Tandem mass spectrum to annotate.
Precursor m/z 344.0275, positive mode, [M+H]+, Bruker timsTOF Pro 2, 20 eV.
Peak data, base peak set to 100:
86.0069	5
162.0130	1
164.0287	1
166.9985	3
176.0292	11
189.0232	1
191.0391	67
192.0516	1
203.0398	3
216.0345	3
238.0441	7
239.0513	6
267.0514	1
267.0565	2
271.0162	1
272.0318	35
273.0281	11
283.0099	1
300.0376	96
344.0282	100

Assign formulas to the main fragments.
300.0376 C13H10N5S2+, 176.0292 C8H6N3S+, 86.0069 C3H4NS+
Give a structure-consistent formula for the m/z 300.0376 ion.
C13H10N5S2+
Anyone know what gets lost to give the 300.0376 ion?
CO2
Which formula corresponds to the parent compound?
C14H9N5O2S2
Notes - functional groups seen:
thiophene, thiazole, pyrimidine
Give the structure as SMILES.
n1(Cc2csc(-c3ncccn3)n2)nc(-c2cccs2)oc1=O
